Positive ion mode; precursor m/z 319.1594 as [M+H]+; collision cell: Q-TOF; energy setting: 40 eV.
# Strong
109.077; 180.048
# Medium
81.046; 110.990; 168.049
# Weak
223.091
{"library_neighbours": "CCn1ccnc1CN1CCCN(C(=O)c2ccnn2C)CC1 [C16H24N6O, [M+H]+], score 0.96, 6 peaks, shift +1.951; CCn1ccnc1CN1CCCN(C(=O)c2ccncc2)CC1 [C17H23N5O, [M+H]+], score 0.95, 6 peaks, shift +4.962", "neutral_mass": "318.1514", "candidate_formulas": "C11H25F2N2O4P (+0.4 ppm), C16H22N4OS (+2.2 ppm), C15H26O5S (+6.4 ppm), C10H22ClF3N6 (-8.0 ppm), C20H24ClF (-9.2 ppm); 34 CHNOPSFCl formulas within 10 ppm", "formula": "C16H22N4OS", "fragments": "223.091 C11H15N2OS+, 180.048 C9H10NOS+, 168.049 C8H10NOS+, 110.990 C5H3OS+, 109.077 C6H9N2+, 81.046 C4H5N2+", "name": "1-[(1-ethyl-1H-imidazol-2-yl)methyl]-4-(thiophene-3-carbonyl)-1,4-diazepane", "smiles": "CCn1ccnc1CN1CCCN(C(=O)c2ccsc2)CC1"}
